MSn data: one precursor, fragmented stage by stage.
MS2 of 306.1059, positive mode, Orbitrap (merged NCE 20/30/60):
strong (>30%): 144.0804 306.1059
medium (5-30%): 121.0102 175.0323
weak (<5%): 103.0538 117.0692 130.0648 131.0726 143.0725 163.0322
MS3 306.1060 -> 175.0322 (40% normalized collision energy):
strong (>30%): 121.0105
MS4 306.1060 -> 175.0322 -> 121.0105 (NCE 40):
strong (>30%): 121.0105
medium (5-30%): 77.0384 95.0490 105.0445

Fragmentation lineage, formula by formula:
C18H16N3S+ -(C9H9N)-> C9H7N2S+ -(C2H2N2)-> C7H5S+
Which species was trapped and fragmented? [M+H]+. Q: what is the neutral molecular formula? C18H15N3S. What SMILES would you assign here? Cc1cc2ccccc2n1Cc1nnc(-c2ccccc2)s1.
